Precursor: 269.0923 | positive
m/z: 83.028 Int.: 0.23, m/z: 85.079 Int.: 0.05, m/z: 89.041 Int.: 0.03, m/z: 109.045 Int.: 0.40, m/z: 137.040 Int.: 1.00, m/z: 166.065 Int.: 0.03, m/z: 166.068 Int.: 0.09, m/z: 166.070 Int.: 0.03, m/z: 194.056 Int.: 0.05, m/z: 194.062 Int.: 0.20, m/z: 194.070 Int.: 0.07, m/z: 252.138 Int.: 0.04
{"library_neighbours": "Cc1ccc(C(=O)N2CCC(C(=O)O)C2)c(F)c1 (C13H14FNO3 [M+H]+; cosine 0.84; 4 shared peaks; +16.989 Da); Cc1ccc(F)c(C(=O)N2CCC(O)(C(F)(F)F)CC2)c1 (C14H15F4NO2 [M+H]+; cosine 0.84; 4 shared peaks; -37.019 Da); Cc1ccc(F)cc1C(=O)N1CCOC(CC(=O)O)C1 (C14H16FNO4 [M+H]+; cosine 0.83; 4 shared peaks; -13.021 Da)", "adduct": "[M+H]+", "formula": "C12H13FN2O4", "neutral_losses": "C2H5NO2 (glycine) to 194.062", "diagnostic_ions": "109.045 = fluorobenzyl", "smiles": "Cc1ccc(F)c(C(=O)NCC(=O)NCC(=O)O)c1", "name": "2-{2-[(2-fluoro-5-methylphenyl)formamido]acetamido}acetic acid", "instrument": "Bruker timsTOF Pro 2", "collision_energy": "stepped 20/40/60 eV"}
